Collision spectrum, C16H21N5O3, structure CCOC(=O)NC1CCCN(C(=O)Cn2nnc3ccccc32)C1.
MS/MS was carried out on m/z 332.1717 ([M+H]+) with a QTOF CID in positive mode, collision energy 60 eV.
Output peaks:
68.050 53 C4H6N+
77.039 30 C6H5+
80.050 22 C5H6N+
82.066 100 C5H8N+
83.073 72 C5H9N+
84.081 70 C5H10N+
96.082 38 C6H10N+
104.050 19 C7H6N+
